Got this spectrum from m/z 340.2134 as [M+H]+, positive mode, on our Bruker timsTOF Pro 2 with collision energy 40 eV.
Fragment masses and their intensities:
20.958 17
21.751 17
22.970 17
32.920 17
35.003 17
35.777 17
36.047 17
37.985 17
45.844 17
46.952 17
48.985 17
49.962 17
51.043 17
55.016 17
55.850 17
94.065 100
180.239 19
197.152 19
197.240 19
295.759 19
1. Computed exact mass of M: 339.2059
2. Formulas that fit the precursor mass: C19H25N5O (+0.6 ppm), C16H26FN5O2 (-2.7 ppm), C17H30N3O2P (-4.2 ppm); 22 CHNOPSFCl formulas within 10 ppm
3. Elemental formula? C19H25N5O
4. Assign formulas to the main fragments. 94.065 C6H8N+
5. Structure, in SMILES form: c1nc(C2CC2)oc1CN1CC(c2nc(C3CC3)n[nH]2)C(C2CC2)C1
